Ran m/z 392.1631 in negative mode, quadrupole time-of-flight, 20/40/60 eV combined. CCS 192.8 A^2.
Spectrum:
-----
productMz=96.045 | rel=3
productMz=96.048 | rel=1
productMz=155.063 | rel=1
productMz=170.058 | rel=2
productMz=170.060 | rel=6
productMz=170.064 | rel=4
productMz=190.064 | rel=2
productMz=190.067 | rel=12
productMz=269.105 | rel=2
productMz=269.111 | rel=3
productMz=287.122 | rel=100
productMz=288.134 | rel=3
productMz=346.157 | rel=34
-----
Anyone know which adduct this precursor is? [M+HCOO]-. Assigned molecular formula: C18H22FN3O3. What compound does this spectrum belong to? 2-{1-[6-fluoro-2-(methoxymethyl)quinolin-4-yl]-3-hydroxypiperidin-3-yl}acetamide. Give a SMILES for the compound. COCc1cc(N2CCCC(O)(CC(N)=O)C2)c2cc(F)ccc2n1.
